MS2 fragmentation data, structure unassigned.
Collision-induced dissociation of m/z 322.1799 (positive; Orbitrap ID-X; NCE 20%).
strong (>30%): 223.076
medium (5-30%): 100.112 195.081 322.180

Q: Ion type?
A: [M+H]+
Q: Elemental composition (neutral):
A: C21H23NO2
Q: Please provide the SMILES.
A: O=C1c2ccccc2C(O)(Cc2ccccc2)N1C1CCCCC1
Q: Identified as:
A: 3-benzyl-2-cyclohexyl-3-hydroxyisoindol-1-one
